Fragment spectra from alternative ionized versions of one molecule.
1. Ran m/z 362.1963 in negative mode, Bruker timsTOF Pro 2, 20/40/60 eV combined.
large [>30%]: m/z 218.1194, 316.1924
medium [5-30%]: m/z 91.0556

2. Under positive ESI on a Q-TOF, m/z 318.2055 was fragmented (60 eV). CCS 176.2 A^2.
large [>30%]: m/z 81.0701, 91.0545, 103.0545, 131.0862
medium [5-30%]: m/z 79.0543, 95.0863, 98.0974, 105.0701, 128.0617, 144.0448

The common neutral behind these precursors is 317.1981 from 362.1963 as [M+HCOO]-; 317.1982 from 318.2055 as [M+H]+.
Question: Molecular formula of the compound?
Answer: C19H27NO3
Question: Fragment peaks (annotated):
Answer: from the [M+H]+ precursor, 131.0862 C10H11+; 105.0701 C8H9+; 103.0545 C8H7+; 91.0545 C7H7+; 81.0701 C6H9+
Question: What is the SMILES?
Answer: C1CCC(O)(CC(=O)NC2(c3ccccc3)CCOCC2)CC1
